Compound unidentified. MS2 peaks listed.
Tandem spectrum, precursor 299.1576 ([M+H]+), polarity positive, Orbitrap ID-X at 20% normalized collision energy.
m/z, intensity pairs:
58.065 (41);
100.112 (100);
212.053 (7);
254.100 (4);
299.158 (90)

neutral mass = 298.1504
neutral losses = C2H7N (dimethylamine or ethylamine) to 254.100
formula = C18H22N2S
rdbe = 9
class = Phenothiazines
name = trimeprazine
smiles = CC(CN(C)C)CN1c2ccccc2Sc2ccccc21
